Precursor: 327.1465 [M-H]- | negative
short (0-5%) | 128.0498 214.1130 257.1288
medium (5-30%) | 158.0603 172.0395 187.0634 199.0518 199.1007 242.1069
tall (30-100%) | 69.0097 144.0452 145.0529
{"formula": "C17H20N4O3", "fragments": "242.1069 C14H14N2O2-; 172.0395 C10H6NO2-; 158.0603 C10H8NO-; 144.0452 C9H6NO-; 69.0097 C2HN2O-", "smiles": "COc1ccc2[nH]cc(CC(=O)NC(c3ncon3)C(C)C)c2c1", "instrument": "Bruker timsTOF Pro 2", "collision_energy": "40 eV", "ccs": "176.0"}
